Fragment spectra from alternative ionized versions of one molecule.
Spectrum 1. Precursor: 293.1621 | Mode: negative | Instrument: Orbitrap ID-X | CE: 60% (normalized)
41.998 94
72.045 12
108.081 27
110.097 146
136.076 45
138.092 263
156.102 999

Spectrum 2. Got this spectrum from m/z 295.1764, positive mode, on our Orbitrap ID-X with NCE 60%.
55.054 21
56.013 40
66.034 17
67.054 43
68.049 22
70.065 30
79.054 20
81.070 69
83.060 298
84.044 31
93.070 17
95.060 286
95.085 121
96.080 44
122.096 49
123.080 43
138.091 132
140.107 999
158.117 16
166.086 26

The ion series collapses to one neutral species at 294.1694 from 293.1621 as [M-H]-; 294.1691 from 295.1764 as [M+H]+.
{"formula": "C14H22N4O3", "fragments": "from the [M-H]- precursor, 156.102 C8H14NO2-; 138.092 C8H12NO-; 136.076 C8H10NO-; 110.097 C7H12N-; 41.998 CNO-", "smiles": "Cc1[nH]ncc1CNC(=O)N1CCCCC1CCC(=O)O"}
